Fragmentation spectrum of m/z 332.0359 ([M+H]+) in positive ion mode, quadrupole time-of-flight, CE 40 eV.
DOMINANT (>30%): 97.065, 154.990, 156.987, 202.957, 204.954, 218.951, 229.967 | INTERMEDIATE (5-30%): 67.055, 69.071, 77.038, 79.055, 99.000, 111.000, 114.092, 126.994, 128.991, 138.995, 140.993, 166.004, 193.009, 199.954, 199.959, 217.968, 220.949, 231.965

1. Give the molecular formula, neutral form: C13H14ClNO5S
2. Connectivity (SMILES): c1cc(C(=O)O)c(S(=O)(=O)N2CC3COCC3C2)cc1Cl
